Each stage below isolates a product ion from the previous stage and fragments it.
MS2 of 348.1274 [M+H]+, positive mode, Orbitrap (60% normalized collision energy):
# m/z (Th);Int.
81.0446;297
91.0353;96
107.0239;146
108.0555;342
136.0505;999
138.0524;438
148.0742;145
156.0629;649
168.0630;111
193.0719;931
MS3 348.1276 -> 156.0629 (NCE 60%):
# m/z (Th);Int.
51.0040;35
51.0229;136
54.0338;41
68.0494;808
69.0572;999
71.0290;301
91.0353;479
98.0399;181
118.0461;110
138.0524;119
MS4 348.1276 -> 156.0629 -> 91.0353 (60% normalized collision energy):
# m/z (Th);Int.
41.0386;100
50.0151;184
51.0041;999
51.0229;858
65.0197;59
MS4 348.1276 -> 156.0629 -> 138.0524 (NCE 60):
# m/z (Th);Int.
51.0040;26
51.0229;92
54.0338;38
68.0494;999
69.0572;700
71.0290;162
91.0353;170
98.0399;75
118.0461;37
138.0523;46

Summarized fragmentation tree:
C13H17F3N5O3+ -(C8H8N4O2)-> C5H9F3NO+ -(CH4FNO)-> C4H5F2+
C13H17F3N5O3+ -(C8H8N4O2)-> C5H9F3NO+ -(H2O)-> C5H7F3N+
Q: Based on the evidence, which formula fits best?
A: C13H16F3N5O3
Q: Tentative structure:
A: Cn1c(=O)c2[nH]c(CN3CCC(O)(C(F)(F)F)C3)nc2n(C)c1=O
